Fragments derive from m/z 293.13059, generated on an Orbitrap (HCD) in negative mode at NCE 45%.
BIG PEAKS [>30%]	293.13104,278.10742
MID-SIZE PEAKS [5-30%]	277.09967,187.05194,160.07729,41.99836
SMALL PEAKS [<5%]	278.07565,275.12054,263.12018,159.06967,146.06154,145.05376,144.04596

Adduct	[M-H]-
Neutral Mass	294.1368
Precursor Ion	C18H17N2O2-
Fragments	278.10742 C17H14N2O2-; 277.09967 C17H13N2O2-; 187.05194 C10H7N2O2-; 160.07729 C10H10NO-; 159.06967 C10H9NO-; 144.04596 C9H6NO-; 41.99836 CNO-
Diagnostic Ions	41.99836 = cyanate
Formula	C18H18N2O2
Rdbe	11
Smiles	CC1(C)C(=O)Nc2cc(C(=O)NCc3ccccc3)ccc21
